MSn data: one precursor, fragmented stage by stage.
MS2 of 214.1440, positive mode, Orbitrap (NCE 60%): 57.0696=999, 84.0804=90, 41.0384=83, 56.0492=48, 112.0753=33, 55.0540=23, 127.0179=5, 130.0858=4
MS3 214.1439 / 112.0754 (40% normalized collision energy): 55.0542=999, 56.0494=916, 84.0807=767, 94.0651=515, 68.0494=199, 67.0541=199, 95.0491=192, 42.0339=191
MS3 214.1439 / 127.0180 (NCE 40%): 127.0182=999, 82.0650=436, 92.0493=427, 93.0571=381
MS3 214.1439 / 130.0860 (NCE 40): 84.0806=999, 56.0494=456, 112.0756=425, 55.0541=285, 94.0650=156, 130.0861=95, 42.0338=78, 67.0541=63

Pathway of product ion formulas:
C11H20NO3+, minus C5H10O2 gives C6H10NO+
C11H20NO3+, minus C5H8O gives C6H12NO2+
{"adduct": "[M+H]+", "formula": "C11H19NO3", "smiles": "CC(C)(C)C(=O)N1CCC(C(=O)O)CC1"}
